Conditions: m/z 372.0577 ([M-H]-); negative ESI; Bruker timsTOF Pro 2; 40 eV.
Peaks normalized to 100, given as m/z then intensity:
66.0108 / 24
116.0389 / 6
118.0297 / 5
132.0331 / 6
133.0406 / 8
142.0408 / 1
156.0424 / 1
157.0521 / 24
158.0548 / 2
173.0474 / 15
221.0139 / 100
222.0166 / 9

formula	C16H12FN5O3S
smiles	O=C(NCc1ccccc1F)c1nc2n(n1)-c1ccccc1S(=O)(=O)N2
